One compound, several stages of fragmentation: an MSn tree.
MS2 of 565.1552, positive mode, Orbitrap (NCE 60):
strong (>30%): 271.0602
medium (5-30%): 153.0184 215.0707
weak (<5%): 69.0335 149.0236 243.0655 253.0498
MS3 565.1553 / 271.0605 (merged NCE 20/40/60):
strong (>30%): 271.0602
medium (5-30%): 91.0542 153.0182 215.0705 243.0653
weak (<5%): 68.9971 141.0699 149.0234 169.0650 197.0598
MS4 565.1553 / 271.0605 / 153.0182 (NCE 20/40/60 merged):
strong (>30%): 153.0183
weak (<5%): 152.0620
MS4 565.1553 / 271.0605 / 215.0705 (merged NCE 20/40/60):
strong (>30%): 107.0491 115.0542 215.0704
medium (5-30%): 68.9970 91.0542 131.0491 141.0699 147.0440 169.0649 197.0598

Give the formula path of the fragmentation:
C26H29O14+, minus C11H18O9 gives C15H11O5+, minus C8H6O gives C7H5O4+
C26H29O14+, minus C11H18O9 gives C15H11O5+, minus C2O2 gives C13H11O3+
How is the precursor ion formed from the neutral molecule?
[M+H]+
Which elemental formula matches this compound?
C26H28O14
What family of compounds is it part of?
Phenylpropanoids and polyketides > Isoflavonoids > Isoflavonoid O-glycosides
Annotation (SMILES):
O=c1c(-c2ccc(O)cc2)coc2cc(OC3OC(COC4OCC(O)(CO)C4O)C(O)C(O)C3O)cc(O)c12
Common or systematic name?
Ambocin
Family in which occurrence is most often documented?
Fabaceae
